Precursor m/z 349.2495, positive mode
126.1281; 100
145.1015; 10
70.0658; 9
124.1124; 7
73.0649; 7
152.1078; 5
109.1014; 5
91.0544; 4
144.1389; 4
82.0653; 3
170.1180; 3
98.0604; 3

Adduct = [M+H]+
Formula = C20H32N2O3
Fragments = 145.1015 C11H13+; 126.1281 C8H16N+; 124.1124 C8H14N+; 73.0649 C4H9O+; 70.0658 C4H8N+
Diagnostic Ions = 91.0544 = benzyl/tropylium
Rdbe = 6
Smiles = CC(O)CC(CNC(=O)N1CC(C)(C)OC(C)(C)C1)c1ccccc1
Instrument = Bruker timsTOF Pro 2
Collision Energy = 40 eV
Ccs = 186.7
